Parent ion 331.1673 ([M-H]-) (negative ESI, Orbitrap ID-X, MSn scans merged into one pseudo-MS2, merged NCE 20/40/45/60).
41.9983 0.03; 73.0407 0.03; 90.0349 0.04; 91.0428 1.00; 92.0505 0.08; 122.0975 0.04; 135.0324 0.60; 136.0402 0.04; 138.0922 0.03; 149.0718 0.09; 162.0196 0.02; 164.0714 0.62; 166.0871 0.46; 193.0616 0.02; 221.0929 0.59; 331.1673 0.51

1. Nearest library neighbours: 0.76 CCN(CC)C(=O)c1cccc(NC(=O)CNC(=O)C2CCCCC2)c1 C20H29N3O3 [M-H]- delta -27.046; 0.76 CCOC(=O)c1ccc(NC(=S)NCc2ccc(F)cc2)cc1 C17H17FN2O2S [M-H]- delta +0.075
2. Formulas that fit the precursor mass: C13H27F3N2O2S (+0.1 ppm), C11H24N8O2S (+0.9 ppm), C10H26ClFN6O3 (+2.1 ppm), C18H24N2O4 (+2.9 ppm), C12H26F2N2O6 (-4.0 ppm); 17 CHNOPSFCl formulas within 5 ppm
3. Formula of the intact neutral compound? C18H24N2O4
4. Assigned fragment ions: 221.0929 C11H13N2O3-; 166.0871 C9H12NO2-; 164.0714 C9H10NO2-; 135.0324 C7H5NO2-; 91.0428 C6H5N-
5. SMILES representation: CCOC(=O)c1cccc(NC(=O)CNC(=O)C2CCCCC2)c1
